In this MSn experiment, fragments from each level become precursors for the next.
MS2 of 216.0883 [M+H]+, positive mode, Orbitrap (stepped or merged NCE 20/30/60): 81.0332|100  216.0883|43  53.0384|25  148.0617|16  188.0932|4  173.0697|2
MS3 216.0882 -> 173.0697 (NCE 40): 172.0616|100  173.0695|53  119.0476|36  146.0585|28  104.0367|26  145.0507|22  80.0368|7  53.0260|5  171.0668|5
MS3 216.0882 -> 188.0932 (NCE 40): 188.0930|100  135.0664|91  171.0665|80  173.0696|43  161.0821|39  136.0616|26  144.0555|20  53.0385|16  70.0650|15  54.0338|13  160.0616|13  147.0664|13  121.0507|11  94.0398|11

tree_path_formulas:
C10H10N5O+ -(CO)-> C9H10N5+
Predicted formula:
C10H9N5O
Biosynthetic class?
Alkaloids / Pseudoalkaloids / Purine alkaloids
Top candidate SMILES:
c1coc(CNc2ncnc3nc[nH]c23)c1
Name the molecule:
kinetin
